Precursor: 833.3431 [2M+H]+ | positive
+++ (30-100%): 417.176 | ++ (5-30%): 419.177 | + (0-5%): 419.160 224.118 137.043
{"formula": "C24H24N4OS", "fragments": "417.176 C24H25N4OS+", "smiles": "CSc1ccc(CN(C)C(=O)c2cc(-c3ccccc3)nc3c2c(C)nn3C)cc1", "instrument": "Bruker timsTOF Pro 2", "collision_energy": "stepped 20/40/60 eV", "ccs": "278.6"}
